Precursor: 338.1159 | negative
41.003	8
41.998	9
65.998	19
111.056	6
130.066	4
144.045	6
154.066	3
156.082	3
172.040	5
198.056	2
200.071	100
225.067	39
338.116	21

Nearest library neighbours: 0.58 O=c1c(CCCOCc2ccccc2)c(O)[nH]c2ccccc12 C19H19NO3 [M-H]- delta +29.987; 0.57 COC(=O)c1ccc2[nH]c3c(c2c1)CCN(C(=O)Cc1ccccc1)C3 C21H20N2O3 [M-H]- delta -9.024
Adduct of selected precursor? [M-H]-
Mass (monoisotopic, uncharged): 339.1219
Which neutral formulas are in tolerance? C15H18FN3O5 (+0.4 ppm), C21H16F3N (-0.9 ppm), C9H22N7O3PS (-3.2 ppm), C18H17N3O4 (+3.7 ppm); 29 CHNOPSFCl formulas within 5 ppm
Composition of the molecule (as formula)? C18H17N3O4
SMILES: Cc1noc(NC(=O)c2c(O)c3cccc4c3n(c2=O)CCC4)c1C
Instrument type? Orbitrap ID-X, MSn scans merged into one pseudo-MS2
Which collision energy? stepped or merged NCE 20/40/45/60
